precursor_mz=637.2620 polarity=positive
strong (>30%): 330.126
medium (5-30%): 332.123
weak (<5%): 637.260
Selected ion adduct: [2M+Na]+
State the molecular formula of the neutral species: C15H21N3O2S
MS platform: Bruker timsTOF Pro 2
Which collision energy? 20 eV
CCS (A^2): 245.5
